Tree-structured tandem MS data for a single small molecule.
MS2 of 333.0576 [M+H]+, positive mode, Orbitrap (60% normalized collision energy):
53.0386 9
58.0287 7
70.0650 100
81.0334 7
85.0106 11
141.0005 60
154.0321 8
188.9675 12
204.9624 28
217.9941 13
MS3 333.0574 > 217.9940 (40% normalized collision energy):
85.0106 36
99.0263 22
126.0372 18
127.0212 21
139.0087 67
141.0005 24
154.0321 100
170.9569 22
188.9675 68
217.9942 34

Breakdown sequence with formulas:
C12H17N2O5S2+ -(C5H9NO2)-> C7H8NO3S2+
Formula: C12H16N2O5S2
Smiles: CNC(=O)C1CCCN1S(=O)(=O)c1c(C)csc1C(=O)O
